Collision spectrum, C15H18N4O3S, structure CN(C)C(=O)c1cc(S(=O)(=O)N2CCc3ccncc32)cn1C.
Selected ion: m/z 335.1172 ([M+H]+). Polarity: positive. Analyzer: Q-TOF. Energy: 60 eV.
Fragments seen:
67.043:2 92.050:13[C6H6N+] 93.058:100[C6H7N+] 107.037:7 119.061:50[C7H7N2+]
CCS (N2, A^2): 182.8
